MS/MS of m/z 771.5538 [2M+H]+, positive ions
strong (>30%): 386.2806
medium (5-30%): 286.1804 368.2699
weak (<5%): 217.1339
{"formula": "C23H35N3O2", "smiles": "CN1CCN(Cc2ccc(C(=O)N3CC(C)(C)OC4(CCCC4)C3)cc2)CC1", "name": "7,7-dimethyl-9-{4-[(4-methylpiperazin-1-yl)methyl]benzoyl}-6-oxa-9-azaspiro[4.5]decane", "instrument": "Bruker timsTOF Pro 2", "collision_energy": "20/40/60 eV combined", "ccs": "287.2"}
